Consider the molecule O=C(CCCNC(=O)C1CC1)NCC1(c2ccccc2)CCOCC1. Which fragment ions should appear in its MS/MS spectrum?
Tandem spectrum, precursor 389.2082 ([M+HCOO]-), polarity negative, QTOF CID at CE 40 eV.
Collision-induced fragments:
n, mass, int %
1, 343.2037, 100
2, 161.0971, 71
3, 152.0726, 32
4, 84.0439, 10
5, 152.0692, 8
6, 126.0901, 6
7, 131.0873, 5
8, 131.0840, 4
9, 344.2007, 4
10, 143.0874, 3
Collision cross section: 196.0
